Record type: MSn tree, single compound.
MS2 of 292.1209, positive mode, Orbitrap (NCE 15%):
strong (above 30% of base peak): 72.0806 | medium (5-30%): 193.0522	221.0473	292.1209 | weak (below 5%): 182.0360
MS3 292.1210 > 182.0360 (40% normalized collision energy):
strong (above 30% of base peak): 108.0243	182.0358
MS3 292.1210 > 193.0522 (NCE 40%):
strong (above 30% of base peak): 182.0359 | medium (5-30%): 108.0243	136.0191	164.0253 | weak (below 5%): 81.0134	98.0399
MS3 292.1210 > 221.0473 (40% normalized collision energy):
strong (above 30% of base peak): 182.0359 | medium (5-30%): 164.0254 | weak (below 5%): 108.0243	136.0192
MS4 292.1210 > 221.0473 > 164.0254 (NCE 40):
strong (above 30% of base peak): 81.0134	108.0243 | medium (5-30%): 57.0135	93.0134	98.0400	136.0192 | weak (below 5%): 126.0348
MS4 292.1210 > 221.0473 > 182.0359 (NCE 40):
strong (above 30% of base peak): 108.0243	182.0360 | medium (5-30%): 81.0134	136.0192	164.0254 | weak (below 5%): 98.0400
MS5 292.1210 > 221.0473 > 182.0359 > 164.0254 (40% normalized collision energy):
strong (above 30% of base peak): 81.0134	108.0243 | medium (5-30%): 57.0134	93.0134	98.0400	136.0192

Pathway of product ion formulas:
C13H15FN5O2+ -(C5H9NO)-> C8H6FN4O+
C13H15FN5O2+ -(C4H9N)-> C9H6FN4O2+ -(C2H3NO)-> C7H3FN3O+
C13H15FN5O2+ -(C4H9N)-> C9H6FN4O2+ -(C2HN)-> C7H5FN3O2+ -(H2O)-> C7H3FN3O+
Question: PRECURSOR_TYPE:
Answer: [M+H]+
Question: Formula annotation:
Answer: C13H14FN5O2
Question: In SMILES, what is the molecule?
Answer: O=C(NCC(=O)N1CCCC1)c1cc(F)cc2n[nH]nc12
